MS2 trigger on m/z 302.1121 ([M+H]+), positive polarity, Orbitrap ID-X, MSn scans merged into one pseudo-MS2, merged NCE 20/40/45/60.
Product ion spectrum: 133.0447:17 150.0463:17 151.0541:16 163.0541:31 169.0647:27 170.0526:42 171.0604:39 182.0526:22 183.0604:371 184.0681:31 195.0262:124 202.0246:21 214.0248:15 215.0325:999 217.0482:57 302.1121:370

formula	C16H16FN3S
groups	guanidine; benzene ring; aryl fluoride
smiles	Fc1ccc(Sc2ccccc2CNC2=NCCN2)cc1
name	N-(4,5-dihydro-1H-imidazol-2-yl)-N-{2-[(4-fluorophenyl)sulfanyl]benzyl}amine
